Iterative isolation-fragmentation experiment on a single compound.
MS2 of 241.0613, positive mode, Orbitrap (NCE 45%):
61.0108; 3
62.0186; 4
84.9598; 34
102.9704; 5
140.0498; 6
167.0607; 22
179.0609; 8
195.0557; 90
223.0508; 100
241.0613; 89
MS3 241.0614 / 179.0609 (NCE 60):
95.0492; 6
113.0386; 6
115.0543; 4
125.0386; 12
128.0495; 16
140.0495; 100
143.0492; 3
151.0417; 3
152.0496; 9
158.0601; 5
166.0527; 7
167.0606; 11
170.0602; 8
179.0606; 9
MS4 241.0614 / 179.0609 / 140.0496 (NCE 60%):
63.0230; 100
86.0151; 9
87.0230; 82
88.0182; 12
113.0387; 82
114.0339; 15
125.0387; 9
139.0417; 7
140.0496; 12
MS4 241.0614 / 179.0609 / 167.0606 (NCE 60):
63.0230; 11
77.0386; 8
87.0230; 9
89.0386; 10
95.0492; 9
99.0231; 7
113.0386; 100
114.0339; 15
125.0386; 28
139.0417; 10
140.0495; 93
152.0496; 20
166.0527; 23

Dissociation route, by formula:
C13H9N2O3+, minus CH2O3 gives C12H7N2+, minus C2HN gives C10H6N+
C13H9N2O3+, minus CH2O3 gives C12H7N2+, minus C gives C11H7N2+
{"adduct": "[M+H]+", "formula": "C13H8N2O3", "name": "1,4-DPCA", "smiles": "O=C(O)c1c[nH]c2c(ccc3cccnc32)c1=O"}
